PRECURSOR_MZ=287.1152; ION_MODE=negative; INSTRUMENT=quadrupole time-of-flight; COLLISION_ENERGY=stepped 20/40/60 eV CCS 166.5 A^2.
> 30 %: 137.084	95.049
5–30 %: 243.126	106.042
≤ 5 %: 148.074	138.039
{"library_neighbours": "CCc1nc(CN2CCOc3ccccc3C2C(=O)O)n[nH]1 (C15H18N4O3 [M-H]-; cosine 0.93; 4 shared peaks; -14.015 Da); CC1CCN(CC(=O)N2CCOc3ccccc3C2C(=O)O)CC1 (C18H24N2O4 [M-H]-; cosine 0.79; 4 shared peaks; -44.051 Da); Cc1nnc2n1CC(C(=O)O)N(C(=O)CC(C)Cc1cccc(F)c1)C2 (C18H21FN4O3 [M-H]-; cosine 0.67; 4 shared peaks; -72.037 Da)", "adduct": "[M-H]-", "formula": "C14H16N4O3", "fragments": "243.126 C13H15N4O-; 137.084 C6H9N4-; 106.042 C5H4N3-; 95.049 C6H7O-", "smiles": "Cc1n[nH]c(CN2CCOc3ccccc3C2C(=O)O)n1"}
